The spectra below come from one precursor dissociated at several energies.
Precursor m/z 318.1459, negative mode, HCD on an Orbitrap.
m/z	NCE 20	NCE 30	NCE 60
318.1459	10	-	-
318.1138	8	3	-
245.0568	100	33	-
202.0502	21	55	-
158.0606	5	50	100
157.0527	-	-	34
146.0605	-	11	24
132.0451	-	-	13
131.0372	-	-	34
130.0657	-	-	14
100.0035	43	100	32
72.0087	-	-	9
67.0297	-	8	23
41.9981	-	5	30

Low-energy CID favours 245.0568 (C12H9N2O4-), whereas high-energy CID favours 158.0606 (C10H8NO-).
1. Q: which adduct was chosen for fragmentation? [M-H]-
2. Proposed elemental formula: C16H21N3O4
3. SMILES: CC(C)N(C)C(=O)NC(Cc1c[nH]c2ccc(O)cc12)C(=O)O
